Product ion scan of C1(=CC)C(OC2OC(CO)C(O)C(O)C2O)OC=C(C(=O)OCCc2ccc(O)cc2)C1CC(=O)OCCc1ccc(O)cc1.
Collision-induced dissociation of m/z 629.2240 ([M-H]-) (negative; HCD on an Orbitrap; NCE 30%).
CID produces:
INTENSE [> 30 %]: 87.008 [C3H3O3-]; 207.066 [C11H11O4-]; 259.096 [C15H15O4-]; 397.127 [C22H21O7-]
